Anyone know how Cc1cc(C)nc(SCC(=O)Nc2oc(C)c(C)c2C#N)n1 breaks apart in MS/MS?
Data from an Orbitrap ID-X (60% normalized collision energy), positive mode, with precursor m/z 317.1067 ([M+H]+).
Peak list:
285.0574	3
272.0855	12
256.0538	7
244.0540	5
178.0431	4
153.0477	100
137.0705	3
136.0213	5
135.0549	3
125.0706	3
124.0212	2
119.0600	3
112.0212	3
95.0726	12
94.0647	66
